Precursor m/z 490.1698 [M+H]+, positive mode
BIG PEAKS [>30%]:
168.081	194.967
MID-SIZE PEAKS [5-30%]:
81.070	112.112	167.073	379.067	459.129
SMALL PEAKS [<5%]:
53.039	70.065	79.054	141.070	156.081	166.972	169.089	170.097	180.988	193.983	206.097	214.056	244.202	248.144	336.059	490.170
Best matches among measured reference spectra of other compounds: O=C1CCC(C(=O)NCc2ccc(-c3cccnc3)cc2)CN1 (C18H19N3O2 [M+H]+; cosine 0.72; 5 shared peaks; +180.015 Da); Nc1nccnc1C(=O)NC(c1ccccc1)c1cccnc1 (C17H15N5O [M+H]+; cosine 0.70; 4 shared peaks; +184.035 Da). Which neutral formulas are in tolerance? C15H32ClF4N5O2S2 (+0.6 ppm), C18H31ClF6NO3P (-1.8 ppm), C17H23F3N9O3P (+2.4 ppm), C28H28ClN3OS (-3.3 ppm); 161 CHNOPSFCl formulas within 5 ppm. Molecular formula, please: C28H28ClN3OS. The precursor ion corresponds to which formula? C28H29ClN3OS+. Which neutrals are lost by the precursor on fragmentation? CH5N (methylamine) to 459.129. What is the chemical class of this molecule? Organoheterocyclic compounds > Pyridines and derivatives > Phenylpyridines. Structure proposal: CNC1CCC(N(Cc2cccc(-c3ccncc3)c2)C(=O)c2sc3ccccc3c2Cl)CC1. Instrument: Orbitrap ID-X. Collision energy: merged NCE 20/30/60.
